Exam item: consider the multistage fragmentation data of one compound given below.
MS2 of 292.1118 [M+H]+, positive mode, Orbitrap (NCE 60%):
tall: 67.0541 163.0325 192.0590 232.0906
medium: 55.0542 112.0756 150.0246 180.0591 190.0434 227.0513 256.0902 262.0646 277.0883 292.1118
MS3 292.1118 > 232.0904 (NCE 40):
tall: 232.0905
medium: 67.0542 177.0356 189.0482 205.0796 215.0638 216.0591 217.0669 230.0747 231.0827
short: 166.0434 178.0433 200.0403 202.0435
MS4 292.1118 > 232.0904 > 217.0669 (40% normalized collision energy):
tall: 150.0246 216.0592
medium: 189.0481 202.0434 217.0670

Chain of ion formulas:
C14H18N3O2S+ -(C2H4O2)-> C12H14N3S+ -(CH3)-> C11H11N3S+
1. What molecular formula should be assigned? C14H17N3O2S
2. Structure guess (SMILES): C1(C)CN(c2ncnc3sc(CC)cc23)CC1C(=O)O
